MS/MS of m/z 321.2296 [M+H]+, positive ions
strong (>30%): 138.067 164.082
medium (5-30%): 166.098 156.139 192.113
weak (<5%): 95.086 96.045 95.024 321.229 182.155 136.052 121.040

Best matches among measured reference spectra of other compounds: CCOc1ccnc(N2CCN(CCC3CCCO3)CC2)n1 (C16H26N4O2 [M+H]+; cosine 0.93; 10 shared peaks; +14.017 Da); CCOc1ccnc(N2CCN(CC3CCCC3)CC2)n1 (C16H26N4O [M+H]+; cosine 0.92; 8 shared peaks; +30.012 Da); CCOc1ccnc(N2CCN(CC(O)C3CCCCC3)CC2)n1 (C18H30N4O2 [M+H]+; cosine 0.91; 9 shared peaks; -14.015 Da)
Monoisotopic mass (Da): 320.2212
Neutral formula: C17H28N4O2
Translate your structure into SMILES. CCOc1ccnc(N2CCN(CC3CCC(C)(C)O3)CC2)n1
Instrument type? Bruker timsTOF Pro 2
Which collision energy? 40 eV
CCS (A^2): 182.9
